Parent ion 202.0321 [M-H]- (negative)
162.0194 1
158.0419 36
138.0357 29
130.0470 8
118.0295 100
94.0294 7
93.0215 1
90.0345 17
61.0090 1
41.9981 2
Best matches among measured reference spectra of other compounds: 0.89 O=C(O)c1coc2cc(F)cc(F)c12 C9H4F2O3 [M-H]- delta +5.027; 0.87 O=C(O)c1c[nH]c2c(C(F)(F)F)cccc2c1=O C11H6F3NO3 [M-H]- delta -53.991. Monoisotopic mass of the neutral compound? 203.0394. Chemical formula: C8H7F2NO3. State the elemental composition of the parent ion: C8H6F2NO3-. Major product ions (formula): 158.0419 C7H6F2NO-; 138.0357 C7H5FNO-; 130.0470 C6H6F2N-; 118.0295 C7H4NO-; 90.0345 C6H4N-. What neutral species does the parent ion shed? CO2 (carbon dioxide) to 158.0419. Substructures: carboxylic acid; pyridine. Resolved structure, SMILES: O=C(O)c1ccn(CC(F)F)c(=O)c1. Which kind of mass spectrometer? Orbitrap ID-X. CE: NCE 30%.
